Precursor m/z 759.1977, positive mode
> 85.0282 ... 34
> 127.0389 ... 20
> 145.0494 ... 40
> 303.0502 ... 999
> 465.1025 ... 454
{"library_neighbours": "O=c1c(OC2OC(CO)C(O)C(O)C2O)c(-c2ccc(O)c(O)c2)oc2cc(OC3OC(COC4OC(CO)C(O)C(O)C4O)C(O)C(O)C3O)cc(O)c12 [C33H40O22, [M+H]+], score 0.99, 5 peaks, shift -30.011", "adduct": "[M+H]+", "neutral_mass": "758.1906", "formula": "C32H38O21", "class": "Phenylpropanoids and polyketides > Flavonoids > Flavonoid glycosides", "smiles": "C1(O)COC(OC2C(OC3C(O)C(CO)OC(Oc4c(-c5ccc(O)c(O)c5)oc5cc(O)cc(O)c5c4=O)C3O)OC(CO)C(O)C2O)C(O)C1O", "instrument": "Orbitrap ID-X", "collision_energy": "NCE 20%"}
